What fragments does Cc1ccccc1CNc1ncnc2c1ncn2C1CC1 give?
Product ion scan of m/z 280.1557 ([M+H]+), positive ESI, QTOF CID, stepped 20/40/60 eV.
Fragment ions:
m/e | intensity %
--- | ---
77.038 | 18
79.054 | 14
103.054 | 11
105.070 | 100
176.093 | 5
188.094 | 8
280.157 | 66
CCS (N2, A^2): 164.7
